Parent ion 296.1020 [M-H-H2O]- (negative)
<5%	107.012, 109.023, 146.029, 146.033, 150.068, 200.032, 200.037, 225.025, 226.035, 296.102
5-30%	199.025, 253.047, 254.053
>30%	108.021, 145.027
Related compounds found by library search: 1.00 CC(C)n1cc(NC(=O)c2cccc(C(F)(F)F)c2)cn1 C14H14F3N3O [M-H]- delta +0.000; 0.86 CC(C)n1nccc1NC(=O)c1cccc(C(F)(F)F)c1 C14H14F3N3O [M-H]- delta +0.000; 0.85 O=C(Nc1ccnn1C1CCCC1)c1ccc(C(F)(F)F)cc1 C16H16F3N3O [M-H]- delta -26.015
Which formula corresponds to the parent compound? C14H16F3N3O2
Precursor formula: C14H13F3N3O-
How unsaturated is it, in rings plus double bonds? 7
Annotated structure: CCNC(=O)N1CCNC(=O)C1c1ccccc1C(F)(F)F
Can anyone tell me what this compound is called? N-ethyl-3-oxo-2-[2-(trifluoromethyl)phenyl]piperazine-1-carboxamide
Instrument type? Bruker timsTOF Pro 2
CE: 40 eV
CCS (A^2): 170.4
